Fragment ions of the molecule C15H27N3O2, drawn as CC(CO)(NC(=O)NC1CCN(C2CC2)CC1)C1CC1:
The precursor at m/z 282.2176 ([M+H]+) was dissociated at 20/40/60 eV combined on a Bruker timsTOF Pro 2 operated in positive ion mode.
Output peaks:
mz,intensity,formula
124.113,100,C8H14N+
282.218,96,C15H28N3O2+
167.119,83,C9H15N2O+
141.139,43,C8H17N2+
184.145,14,C9H18N3O+
81.071,10,C6H9+
96.082,9,C6H10N+
70.066,7,C4H8N+
82.066,4,C5H8N+
79.055,4,C6H7+
122.097,4,C8H12N+
72.082,4,C4H10N+
84.082,4,C5H10N+
116.108,3,C6H14NO+
95.086,2,C7H11+
99.081,2,C6H11O+
